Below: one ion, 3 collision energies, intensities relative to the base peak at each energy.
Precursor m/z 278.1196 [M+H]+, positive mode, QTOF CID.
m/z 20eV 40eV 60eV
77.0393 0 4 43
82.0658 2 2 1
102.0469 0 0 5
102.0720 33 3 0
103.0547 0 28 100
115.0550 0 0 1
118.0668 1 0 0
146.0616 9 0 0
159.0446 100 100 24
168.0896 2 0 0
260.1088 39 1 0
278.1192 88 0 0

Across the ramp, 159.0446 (C10H7O2+) is the base peak at the low end and 103.0547 (C8H7+) at the high end.
Q: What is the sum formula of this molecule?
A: C15H16FNO3
Q: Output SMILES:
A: Cc1ccc2oc(C(=O)N3CC(F)CC3CO)cc2c1
Q: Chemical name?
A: [(2S,4S)-4-fluoro-1-(5-methyl-1-benzofuran-2-carbonyl)pyrrolidin-2-yl]methanol
